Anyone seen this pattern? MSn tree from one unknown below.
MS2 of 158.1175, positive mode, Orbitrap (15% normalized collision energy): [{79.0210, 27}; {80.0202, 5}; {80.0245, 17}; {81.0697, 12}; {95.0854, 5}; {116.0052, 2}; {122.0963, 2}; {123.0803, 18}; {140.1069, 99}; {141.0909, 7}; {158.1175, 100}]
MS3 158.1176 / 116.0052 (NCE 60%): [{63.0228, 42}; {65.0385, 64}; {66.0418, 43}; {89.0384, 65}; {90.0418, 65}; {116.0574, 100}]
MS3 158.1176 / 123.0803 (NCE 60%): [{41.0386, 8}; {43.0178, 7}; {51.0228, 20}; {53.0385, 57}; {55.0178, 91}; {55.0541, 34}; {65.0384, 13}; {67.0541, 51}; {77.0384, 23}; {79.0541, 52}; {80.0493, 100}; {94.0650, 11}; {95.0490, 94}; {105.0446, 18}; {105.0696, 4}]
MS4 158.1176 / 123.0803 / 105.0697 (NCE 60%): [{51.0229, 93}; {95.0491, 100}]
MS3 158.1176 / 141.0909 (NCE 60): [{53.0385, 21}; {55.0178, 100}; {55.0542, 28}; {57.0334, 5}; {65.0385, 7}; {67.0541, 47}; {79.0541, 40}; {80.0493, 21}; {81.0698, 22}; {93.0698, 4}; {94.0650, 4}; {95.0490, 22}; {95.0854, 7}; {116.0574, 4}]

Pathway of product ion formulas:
C8H16NO2+, minus H5NO gives C8H11O+, minus H2O gives C8H9+
C8H16NO2+, minus H3N gives C8H13O2+
Question: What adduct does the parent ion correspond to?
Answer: [M+H]+
Question: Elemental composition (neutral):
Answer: C8H15NO2
Question: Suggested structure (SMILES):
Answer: NCC1(CC(=O)O)CCCC1
Question: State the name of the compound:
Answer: Gababutin
